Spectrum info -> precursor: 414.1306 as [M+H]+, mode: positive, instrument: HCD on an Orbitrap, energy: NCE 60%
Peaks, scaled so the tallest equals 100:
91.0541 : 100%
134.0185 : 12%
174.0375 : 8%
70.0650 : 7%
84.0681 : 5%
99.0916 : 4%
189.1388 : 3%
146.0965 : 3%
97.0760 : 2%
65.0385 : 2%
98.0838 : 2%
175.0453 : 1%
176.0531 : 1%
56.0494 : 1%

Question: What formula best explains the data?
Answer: C21H23N3O2S2
Question: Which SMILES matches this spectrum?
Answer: O=S(=O)(Cc1ccccc1)N1CCN(Cc2nc(-c3ccccc3)cs2)CC1
